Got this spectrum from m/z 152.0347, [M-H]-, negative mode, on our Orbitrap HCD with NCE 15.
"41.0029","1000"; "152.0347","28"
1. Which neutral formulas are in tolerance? C5H9F2NS (-2.6 ppm), C7H7NO3 (-4.0 ppm)
2. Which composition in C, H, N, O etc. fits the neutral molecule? C7H7NO3
3. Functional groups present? carboxylic acid
4. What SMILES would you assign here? c1c(C2CC2)noc1C(=O)O
